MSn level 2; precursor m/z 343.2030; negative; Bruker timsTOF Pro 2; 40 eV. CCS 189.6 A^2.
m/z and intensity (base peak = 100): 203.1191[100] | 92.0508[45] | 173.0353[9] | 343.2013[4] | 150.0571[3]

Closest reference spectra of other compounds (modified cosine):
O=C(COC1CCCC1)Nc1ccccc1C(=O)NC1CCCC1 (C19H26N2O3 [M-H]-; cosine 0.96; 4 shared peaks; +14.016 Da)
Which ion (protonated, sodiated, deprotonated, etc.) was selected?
[M-H]-
What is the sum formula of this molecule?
C20H28N2O3
Substructure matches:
amide; benzene ring
2D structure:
O=C(COC1CCCCC1)Nc1ccccc1C(=O)NC1CCCC1
